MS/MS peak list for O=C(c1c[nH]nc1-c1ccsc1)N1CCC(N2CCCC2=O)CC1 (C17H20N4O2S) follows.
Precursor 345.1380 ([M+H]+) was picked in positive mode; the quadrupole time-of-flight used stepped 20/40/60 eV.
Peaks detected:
Strong (> 30 %): 169.1340 [C9H17N2O+],177.0125 [C8H5N2OS+]. Medium (5–30 %): 84.0810 [C5H10N+],122.0066,150.0015,345.1392 [C17H21N4O2S+]. Weak (≤ 5 %): 121.0109,124.0760 [C7H10NO+],152.1074 [C9H14NO+],195.1137 [C10H15N2O2+].
